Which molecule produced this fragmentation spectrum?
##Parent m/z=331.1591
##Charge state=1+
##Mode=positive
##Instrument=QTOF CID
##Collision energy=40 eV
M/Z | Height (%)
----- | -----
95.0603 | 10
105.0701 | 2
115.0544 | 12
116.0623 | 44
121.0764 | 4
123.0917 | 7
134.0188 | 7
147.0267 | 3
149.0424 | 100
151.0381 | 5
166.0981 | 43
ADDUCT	[M+H]+
FORMULA	C17H22N4OS
SMILES	Cc1[nH]ncc1CCCNC(=O)NC1CCSc2ccccc21
